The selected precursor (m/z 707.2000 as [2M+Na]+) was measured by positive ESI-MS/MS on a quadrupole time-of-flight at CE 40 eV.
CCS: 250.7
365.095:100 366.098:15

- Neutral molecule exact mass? 342.1050
- What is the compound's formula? C15H19FN2O4S
